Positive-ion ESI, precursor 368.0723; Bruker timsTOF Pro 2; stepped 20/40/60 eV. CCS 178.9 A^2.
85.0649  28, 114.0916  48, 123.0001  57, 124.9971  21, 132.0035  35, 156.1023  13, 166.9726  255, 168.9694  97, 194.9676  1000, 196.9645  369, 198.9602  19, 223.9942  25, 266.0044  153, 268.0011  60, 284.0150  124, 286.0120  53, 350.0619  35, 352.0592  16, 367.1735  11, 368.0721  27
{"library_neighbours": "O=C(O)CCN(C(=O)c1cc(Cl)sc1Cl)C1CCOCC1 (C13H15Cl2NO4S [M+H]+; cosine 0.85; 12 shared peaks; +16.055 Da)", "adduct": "[M+H]+", "neutral_mass": "367.0645", "candidate_formulas": "C17H18ClNO4S (+1.4 ppm), C12H10FN7O6 (-7.2 ppm), C13H14ClN7O2S (+8.7 ppm); 136 CHNOPSFCl formulas within 10 ppm", "formula": "C17H18ClNO4S", "fragments": "350.0619 C17H17ClNO3S+, 284.0150 C12H11ClNO3S+, 266.0044 C12H9ClNO2S+, 194.9676 C9H4ClOS+, 166.9726 C8H4ClS+, 132.0035 C8H4S+, 114.0916 C6H12NO+", "groups": "carboxylic acid; amide; benzene ring; thiophene; aryl chloride", "smiles": "O=C(O)CCN(C(=O)c1sc2ccccc2c1Cl)C1CCOCC1"}
